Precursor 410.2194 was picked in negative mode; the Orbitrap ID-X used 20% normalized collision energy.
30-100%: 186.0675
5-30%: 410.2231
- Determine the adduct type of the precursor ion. [M-H]-
- Neutral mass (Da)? 411.2270
- Which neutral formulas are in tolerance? C14H33N7O5S (+0.7 ppm), C22H29N5O3 (-0.9 ppm), C21H33NO7 (+2.4 ppm), C17H32F3N5OS (-3.1 ppm); 29 CHNOPSFCl formulas within 5 ppm
- Write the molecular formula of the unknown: C22H29N5O3
- Output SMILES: c1nc(Oc2cccnc2)ccc1NC(=O)NC1CCN(C(=O)C(CC)CC)CC1
